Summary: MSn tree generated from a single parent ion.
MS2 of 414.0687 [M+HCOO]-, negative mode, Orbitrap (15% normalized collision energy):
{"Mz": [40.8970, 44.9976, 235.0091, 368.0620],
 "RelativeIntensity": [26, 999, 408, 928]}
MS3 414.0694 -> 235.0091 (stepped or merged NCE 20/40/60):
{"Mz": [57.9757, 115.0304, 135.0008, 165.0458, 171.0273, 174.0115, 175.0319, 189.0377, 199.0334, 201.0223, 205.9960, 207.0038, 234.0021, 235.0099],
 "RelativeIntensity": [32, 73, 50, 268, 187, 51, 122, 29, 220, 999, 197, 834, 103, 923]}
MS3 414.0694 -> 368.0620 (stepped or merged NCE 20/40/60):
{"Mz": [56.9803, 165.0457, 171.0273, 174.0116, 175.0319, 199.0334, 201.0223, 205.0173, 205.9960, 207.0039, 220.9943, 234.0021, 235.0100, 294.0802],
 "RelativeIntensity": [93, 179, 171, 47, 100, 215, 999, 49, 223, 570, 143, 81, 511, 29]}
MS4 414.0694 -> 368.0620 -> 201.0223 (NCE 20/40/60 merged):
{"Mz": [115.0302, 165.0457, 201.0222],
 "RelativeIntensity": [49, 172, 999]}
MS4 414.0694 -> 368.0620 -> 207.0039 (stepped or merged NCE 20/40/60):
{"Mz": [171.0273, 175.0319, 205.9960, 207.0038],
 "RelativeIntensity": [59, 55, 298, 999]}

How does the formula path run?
C20H17ClN3O3S- -(C9H9NO3)-> C11H8ClN2S-
C20H17ClN3O3S- -(CH2O2)-> C19H15ClN3OS-
FORMULA	C19H16ClN3OS
SMILES	O=C(CSc1ccc(-c2ccc(Cl)cc2)nn1)NCc1ccccc1
